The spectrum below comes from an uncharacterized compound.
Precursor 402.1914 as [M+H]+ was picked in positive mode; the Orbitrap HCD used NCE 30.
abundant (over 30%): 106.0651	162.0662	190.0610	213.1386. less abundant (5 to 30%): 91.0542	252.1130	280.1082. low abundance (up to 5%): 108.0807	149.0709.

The [M+H]+ assignment implies a neutral mass of 402.1914 - 1.0073 = 401.1841 Da.
42 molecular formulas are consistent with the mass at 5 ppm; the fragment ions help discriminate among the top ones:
C23H23N5O2 -2.6 ppm, 100%
C14H25FN9O2P -2.9 ppm, 100%
C15H25ClFN9O -3.3 ppm, 91%
C15H24FN7O5 +4.6 ppm, 91%
Coverage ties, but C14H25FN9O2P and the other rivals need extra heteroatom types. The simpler C23H23N5O2 is right (-2.6 ppm; RDBE 15).
Assign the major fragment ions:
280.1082 C16H14N3O2+, loss of C7H10N2
213.1386 C14H17N2+, loss of C9H7N3O2
190.0610 C9H8N3O2+, loss of C14H16N2
162.0662 C8H8N3O+, loss of C15H16N2O
106.0651 C7H8N+, loss of C16H16N4O2
91.0542 C7H7+, loss of C16H17N5O2; benzyl/tropylium
Substructure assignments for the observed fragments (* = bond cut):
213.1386 *N(Cc1ccccc1)C(C)c1ccccn1
190.0610 *C(=O)Cc1c(C)nc2cc[nH]n2c1=O
162.0662 *Cc1c(C)nc2cc[nH]n2c1=O
106.0651 *C(C)c1ccccn1
Our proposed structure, Cc1nc2cc[nH]n2c(=O)c1CC(=O)N(Cc1ccccc1)C(C)c1ccccn1, matches the formula C23H23N5O2.
